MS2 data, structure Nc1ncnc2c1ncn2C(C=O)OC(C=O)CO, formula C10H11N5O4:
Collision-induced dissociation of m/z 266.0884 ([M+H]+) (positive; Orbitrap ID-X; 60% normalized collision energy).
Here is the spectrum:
[94.040 / 4%, 119.035 / 12%, 136.062 / 100%, 137.046 / 9%]
